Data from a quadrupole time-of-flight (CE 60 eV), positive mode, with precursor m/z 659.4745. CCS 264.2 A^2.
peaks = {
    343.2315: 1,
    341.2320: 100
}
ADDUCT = [2M+Na]+
FORMULA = C18H30N4O
FRAGMENTS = 341.2320 C18H30N4NaO+
